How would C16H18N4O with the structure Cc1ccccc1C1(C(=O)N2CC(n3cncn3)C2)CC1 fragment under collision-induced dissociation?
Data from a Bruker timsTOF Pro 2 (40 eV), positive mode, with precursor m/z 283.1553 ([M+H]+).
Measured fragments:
131.0859 : 100 [C10H11+]
91.0550 : 61 [C7H7+]
116.0626 : 17 [C9H8+]
129.0706 : 15 [C10H9+]
115.0550 : 6 [C9H7+]
103.0551 : 2 [C8H7+]
